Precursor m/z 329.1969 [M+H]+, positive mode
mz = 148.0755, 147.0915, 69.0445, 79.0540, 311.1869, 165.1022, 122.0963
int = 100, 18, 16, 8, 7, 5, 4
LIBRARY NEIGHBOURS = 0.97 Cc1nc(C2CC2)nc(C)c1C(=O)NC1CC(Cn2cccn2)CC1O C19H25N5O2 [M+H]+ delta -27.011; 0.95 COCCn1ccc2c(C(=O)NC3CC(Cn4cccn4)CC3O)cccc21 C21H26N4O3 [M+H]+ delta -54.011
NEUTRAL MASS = 328.1899
FORMULA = C18H24N4O2
NEUTRAL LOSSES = H2O (water) to 311.1869
SMILES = O=C(NC1CC(Cn2cccn2)CC1O)c1cc2n(c1)CCCC2
INSTRUMENT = Orbitrap ID-X
COLLISION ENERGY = NCE 30
